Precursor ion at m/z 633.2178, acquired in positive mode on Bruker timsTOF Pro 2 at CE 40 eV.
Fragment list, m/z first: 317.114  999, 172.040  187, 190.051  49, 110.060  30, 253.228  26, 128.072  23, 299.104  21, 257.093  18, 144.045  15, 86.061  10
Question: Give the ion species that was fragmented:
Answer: [2M+H]+
Question: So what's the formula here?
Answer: C16H16N2O5
Question: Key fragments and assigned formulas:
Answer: 317.114 C16H17N2O5+; 172.040 C10H6NO2+
Question: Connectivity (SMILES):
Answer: O=C(O)CC1CN(C(=O)c2cc3ccccc3c(=O)[nH]2)CCO1
